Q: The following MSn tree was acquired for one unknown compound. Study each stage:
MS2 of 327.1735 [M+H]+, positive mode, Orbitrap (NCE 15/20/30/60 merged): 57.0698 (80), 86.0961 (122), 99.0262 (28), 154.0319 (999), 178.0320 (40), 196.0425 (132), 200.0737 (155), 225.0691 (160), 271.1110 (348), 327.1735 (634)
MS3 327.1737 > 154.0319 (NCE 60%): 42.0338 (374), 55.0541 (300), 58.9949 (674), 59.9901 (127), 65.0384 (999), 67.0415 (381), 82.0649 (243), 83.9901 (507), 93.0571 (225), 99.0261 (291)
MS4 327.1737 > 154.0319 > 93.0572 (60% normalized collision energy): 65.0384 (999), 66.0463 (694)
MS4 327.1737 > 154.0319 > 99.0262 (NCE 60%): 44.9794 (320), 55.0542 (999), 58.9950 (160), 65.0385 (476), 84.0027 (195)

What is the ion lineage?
C16H27N2O3S+ -(C9H19NO2)-> C7H8NOS+ -(CHOS)-> C6H7N+
C16H27N2O3S+ -(C9H19NO2)-> C7H8NOS+ -(C2HNO)-> C5H7S+
formula	C16H26N2O3S
smiles	CCOC(=O)c1cc(CC)sc1NC(=O)CCNC(C)(C)C
